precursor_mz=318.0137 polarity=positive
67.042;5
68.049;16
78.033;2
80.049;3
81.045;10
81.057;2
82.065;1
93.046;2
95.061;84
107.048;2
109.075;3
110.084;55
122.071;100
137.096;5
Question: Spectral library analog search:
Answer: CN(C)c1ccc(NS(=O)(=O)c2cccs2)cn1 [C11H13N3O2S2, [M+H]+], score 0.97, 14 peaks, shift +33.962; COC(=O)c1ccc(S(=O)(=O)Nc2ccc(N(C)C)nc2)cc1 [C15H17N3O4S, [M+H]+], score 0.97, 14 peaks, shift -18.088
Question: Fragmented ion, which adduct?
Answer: [M+H]+
Question: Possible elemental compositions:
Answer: C11H4ClN7O3 (0.0 ppm), C11H12ClN3O2S2 (+1.5 ppm), C8H13ClFN3O3S2 (-2.1 ppm), C15H9FNO2PS (-3.6 ppm), C8H12FNO7S2 (+7.9 ppm); 75 CHNOPSFCl formulas within 10 ppm
Question: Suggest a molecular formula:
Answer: C11H12ClN3O2S2
Question: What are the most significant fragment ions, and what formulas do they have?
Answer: 122.071 C6H8N3+, 95.061 C5H7N2+
Question: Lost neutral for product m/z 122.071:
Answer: C5H5ClO2S2
Question: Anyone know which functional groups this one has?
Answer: sulfonamide; pyridine; thiophene; aryl chloride
Question: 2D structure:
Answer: CN(C)c1ccc(NS(=O)(=O)c2ccc(Cl)s2)cn1
Question: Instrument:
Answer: Bruker timsTOF Pro 2
Question: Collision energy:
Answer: 60 eV
Question: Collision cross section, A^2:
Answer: 169.8
